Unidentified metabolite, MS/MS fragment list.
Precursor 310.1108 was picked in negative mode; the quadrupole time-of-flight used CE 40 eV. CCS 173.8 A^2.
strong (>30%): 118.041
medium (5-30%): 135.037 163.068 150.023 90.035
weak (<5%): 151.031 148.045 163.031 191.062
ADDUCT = [M-H]-
NEUTRAL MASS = 311.1182
FRAGMENTS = 163.068 C9H8FN2-; 163.031 C8H4FN2O-; 151.031 C7H4FN2O-; 148.045 C8H5FN2-; 135.037 C7H4FN2-; 118.041 C6H4N3-; 90.035 C6H4N-
FORMULA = C16H14FN5O
SMILES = O=C(Nc1ccc(F)cc1NC1CC1)c1cnn2ncccc12
